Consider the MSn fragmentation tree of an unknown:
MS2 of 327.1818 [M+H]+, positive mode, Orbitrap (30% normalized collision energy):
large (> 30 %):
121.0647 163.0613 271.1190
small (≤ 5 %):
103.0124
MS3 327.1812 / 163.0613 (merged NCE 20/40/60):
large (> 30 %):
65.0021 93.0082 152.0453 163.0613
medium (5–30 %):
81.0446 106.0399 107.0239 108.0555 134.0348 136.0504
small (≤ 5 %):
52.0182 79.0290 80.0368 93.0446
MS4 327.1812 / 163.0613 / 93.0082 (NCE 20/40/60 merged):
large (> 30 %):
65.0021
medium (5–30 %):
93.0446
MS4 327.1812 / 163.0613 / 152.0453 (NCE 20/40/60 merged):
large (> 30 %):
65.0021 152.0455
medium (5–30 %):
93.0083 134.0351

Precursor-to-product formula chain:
C18H23N4O2+, minus C11H16O gives C7H7N4O+
formula	C18H22N4O2
smiles	CC(C)(C)n1ncc2c(C)nn(Cc3cccc(OC)c3)c(=O)c21
